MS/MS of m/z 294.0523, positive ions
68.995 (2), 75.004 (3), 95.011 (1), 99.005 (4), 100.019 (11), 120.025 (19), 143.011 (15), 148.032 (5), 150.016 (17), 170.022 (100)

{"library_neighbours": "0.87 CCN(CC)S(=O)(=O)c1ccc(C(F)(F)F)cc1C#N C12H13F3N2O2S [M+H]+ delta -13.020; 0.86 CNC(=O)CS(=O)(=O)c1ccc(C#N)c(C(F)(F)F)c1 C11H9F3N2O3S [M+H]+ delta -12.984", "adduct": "[M+H]+", "formula": "C10H10F3N3O2S", "fragments": "170.022 C8H3F3N+, 143.011 C7H2F3+", "smiles": "C(#N)c1ccc(S(=O)(=O)NCCN)cc1C(F)(F)F", "instrument": "Bruker timsTOF Pro 2", "collision_energy": "60 eV", "ccs": "173.1"}
